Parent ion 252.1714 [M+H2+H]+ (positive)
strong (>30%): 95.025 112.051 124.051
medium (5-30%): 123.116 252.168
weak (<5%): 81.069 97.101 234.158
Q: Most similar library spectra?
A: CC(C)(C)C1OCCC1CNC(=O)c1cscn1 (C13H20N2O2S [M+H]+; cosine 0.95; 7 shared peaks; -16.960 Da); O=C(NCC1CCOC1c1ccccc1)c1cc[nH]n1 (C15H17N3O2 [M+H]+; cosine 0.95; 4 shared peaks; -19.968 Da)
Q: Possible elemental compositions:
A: C10H20FN3O3 (-1.6 ppm), C13H19N3O2 (+3.0 ppm), C11H24NO3P (-3.6 ppm), C12H24ClNO2 (-4.3 ppm), C8H20ClN7 (+6.4 ppm)
Q: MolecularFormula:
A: C13H19N3O2
Q: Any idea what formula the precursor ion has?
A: C13H22N3O2+
Q: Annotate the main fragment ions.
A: 124.051 C5H6N3O+
Q: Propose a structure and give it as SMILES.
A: CCc1ccc(CNc2nnc(C(C)(C)C)o2)o1
Q: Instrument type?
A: Bruker timsTOF Pro 2
Q: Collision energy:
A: 20 eV
Q: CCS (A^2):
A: 156.1
